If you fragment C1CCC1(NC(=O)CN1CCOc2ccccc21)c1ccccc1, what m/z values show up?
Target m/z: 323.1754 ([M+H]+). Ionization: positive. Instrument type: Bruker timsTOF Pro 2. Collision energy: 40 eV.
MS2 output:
91.0548/57
103.0549/59
115.0549/5
116.0629/9
120.0447/4
129.0707/12
131.0863/100
148.0765/83
Ion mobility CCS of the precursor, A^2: 175.9
